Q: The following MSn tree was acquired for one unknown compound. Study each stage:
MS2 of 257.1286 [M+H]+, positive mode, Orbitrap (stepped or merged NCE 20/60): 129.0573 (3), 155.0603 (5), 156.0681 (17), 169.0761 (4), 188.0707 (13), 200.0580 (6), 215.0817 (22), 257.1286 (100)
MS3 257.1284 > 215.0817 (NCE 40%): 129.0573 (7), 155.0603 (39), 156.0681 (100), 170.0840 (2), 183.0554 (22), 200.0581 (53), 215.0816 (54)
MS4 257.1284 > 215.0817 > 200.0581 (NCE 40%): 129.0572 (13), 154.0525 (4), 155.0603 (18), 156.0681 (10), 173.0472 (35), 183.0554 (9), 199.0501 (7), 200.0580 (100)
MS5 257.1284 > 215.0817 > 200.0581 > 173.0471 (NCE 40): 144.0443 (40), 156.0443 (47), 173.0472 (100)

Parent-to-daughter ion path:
C15H17N2O2+ -(C3H6)-> C12H11N2O2+ -(CH3)-> C11H8N2O2+ -(CHN)-> C10H7NO2+
Question: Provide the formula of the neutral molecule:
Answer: C15H16N2O2
Question: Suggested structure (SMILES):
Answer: COC(=O)c1ccc2nccc(N3CCCC3)c2c1
